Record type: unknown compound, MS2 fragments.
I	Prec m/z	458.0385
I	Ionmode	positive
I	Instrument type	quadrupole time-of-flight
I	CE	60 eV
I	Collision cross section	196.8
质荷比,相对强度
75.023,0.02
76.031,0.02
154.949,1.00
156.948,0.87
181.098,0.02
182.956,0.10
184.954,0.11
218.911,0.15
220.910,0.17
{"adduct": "[M+H]+", "fragments": "218.911 C6H4BrO2S+; 154.949 C6H4Br+", "formula": "C17H20BrN3O5S", "rdbe": "9", "groups": "amide, imide, sulfonamide, benzene ring, pyrrolidine, aryl bromide", "smiles": "CN(CC(=O)N1CC2(C)C(=O)NC(=O)C2(C)C1)S(=O)(=O)c1ccc(Br)cc1"}
